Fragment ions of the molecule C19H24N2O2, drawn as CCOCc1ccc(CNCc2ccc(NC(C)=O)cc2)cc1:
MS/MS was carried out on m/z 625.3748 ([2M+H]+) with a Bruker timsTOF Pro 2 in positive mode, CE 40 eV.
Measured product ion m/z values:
tall (> 30 %) at m/z 148.075; 144.139.
medium (5–30 %) at m/z 106.066; 127.114.
short (≤ 5 %) at m/z 174.055.
